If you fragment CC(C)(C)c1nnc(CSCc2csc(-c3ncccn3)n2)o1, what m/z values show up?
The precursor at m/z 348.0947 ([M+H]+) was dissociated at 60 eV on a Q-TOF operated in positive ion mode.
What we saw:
**>30%** 106.041 / 164.028 [C7H6N3S+] / 176.028 [C8H6N3S+] / 208.000 [C8H6N3S2+]
**5-30%** 70.996
**<5%** 102.968 / 120.056 / 132.056
